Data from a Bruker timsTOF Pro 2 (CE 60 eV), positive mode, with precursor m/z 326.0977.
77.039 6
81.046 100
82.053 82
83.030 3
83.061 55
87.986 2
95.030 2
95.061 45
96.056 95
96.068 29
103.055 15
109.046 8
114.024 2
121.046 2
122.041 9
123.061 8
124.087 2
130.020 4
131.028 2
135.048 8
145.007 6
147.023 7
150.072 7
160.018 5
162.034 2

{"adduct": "[M+H]+", "formula": "C14H16FN3O3S", "fragments": "160.018 C4H6N3O2S+; 150.072 C9H9FN+; 123.061 C8H8F+; 122.041 C7H5FN+; 109.046 C7H6F+; 83.061 C4H7N2+; 82.053 C4H6N2+", "name": "3-(3-fluorophenyl)-4-[(1-methyl-1H-imidazol-4-yl)sulfonyl]morpholine", "smiles": "Cn1cnc(S(=O)(=O)N2CCOCC2c2cccc(F)c2)c1"}
